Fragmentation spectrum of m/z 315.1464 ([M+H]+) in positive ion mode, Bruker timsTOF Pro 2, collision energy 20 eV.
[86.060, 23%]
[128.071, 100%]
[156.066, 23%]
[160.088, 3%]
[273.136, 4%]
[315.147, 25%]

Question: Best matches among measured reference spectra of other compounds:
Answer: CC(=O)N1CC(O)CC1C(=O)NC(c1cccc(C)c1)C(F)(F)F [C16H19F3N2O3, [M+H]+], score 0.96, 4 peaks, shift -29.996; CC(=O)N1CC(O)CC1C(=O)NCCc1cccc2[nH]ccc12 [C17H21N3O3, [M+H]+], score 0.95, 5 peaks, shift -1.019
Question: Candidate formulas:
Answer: C13H25ClF2N2S (-1.2 ppm), C10H20F2N4O5 (-3.4 ppm), C16H18N4O3 (+3.9 ppm), C16H26O2S2 (+5.4 ppm), C13H28ClO4P (-7.2 ppm); 40 CHNOPSFCl formulas within 10 ppm
Question: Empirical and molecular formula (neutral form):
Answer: C16H18N4O3
Question: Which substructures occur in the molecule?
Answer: amide, alcohol, benzene ring, pyrrolidine, pyrazole
Question: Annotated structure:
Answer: C1C(O)CC(C(=O)Nc2cnn(-c3ccccc3)c2)N1C(C)=O
